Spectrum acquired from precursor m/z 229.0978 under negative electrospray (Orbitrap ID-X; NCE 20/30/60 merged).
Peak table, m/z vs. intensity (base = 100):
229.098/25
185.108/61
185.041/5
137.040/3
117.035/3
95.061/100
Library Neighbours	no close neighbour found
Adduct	[M-H]-
Formula	C13H14N2O2
Fragments	185.108 C12H13N2-, 95.061 C5H7N2-
Groups	carboxylic acid, benzene ring, pyrazole
Smiles	Cc1cc(C)n(Cc2cccc(C(=O)O)c2)n1
